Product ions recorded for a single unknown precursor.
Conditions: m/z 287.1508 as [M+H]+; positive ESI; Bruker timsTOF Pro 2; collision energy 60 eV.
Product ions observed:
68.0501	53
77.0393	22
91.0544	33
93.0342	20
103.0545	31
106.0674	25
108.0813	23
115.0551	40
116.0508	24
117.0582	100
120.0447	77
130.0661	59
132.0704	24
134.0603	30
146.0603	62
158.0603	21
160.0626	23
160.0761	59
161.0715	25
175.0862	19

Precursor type [M+H]+; M(neutral) = 287.1508 - 1.0073 = 286.1435 Da.
My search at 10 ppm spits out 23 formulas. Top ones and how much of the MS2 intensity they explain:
C8H18N10S -0.5 ppm, 82%
C15H18N4O2 +1.9 ppm, 100%
C12H19FN4O3 -2.1 ppm, 57%
C10H19ClN8 +4.9 ppm, 57%
C8H15FN10O +7.3 ppm, 97%
C15H18N4O2 explains the most fragment signal, so it is taken as the formula (+1.9 ppm, 9 rings plus double bonds).
Annotated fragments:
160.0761 C10H10NO+, loss of C5H9N3O
146.0603 C9H8NO+, loss of C6H11N3O
130.0661 C9H8N+, loss of C6H11N3O2
120.0447 C7H6NO+, loss of C8H13N3O
117.0582 C8H7N+, loss of C7H12N3O2
115.0551 C9H7+, loss of C6H12N4O2
68.0501 C4H6N+, loss of C11H13N3O2
Product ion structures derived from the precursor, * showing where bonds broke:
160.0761 *N1CC(C)(C)Oc2ccccc21
Match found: C15H18N4O2 / Cc1c(C(=O)N2CC(C)(C)Oc3ccccc32)nnn1C
Be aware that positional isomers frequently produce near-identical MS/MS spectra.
